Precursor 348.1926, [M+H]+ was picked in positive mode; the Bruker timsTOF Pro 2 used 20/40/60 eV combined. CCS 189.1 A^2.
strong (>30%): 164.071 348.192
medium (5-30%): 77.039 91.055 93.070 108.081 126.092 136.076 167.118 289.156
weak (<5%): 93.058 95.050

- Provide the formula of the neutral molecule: C18H25N3O4
- SMILES: CNC(=O)C12CCOCC1CN(C(=O)c1cc(O)nc(C(C)C)c1)C2
